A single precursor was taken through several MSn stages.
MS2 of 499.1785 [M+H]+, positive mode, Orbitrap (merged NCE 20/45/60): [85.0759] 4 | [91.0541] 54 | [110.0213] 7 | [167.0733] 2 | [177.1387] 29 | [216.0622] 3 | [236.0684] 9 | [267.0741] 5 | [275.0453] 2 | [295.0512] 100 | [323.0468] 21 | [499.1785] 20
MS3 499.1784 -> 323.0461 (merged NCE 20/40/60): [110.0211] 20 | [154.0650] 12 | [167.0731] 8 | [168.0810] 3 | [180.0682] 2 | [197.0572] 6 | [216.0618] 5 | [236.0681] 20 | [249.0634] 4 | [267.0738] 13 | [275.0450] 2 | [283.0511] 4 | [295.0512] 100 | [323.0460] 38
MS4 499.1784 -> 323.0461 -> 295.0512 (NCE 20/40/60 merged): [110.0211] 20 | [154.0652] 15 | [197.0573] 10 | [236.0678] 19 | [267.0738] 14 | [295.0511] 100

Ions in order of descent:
C26H26F3N4OS+ -(C11H16N2)-> C15H10F3N2OS+ -(CO)-> C14H10F3N2S+
1. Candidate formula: C26H25F3N4OS
2. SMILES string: O=C(CSc1nc2c(c(C(F)(F)F)n1)CCc1ccccc1-2)N1CCN(Cc2ccccc2)CC1
3. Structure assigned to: 1-(4-benzylpiperazin-1-yl)-2-[[4-(trifluoromethyl)-5,6-dihydrobenzo[h]quinazolin-2-yl]sulfanyl]ethanone
